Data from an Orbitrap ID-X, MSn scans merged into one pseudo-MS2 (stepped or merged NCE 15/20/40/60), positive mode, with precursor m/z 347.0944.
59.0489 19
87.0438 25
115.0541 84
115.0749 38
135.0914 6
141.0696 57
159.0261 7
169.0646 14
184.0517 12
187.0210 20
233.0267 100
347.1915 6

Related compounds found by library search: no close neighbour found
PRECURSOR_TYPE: [M+H]+
State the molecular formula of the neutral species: C18H18O5S
If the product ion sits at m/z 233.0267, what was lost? C6H10O2
How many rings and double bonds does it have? 10
Any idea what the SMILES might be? CCOC(=O)C(C)(C)Oc1cccc2c1S(=O)(=O)c1ccccc1-2
